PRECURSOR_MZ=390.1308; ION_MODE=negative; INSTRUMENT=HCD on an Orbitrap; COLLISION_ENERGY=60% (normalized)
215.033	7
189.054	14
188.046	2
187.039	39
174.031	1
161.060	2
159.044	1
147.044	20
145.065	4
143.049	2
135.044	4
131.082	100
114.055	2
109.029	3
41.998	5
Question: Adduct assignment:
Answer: [M-H]-
Question: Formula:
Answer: C18H21N3O7
Question: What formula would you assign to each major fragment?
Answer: 147.044 C7H5N3O-, 41.998 CNO-
Question: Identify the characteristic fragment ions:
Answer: 41.998 = cyanate
Question: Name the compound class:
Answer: Organic acids and derivatives > Carboxylic acids and derivatives > Amino acids, peptides, and analogues
Question: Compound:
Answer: EiM07-20341
Question: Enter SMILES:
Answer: c1cc(O)cc2oc(=O)c(CC(=O)NC(CCCNC(N)=O)C(=O)O)c(C)c12
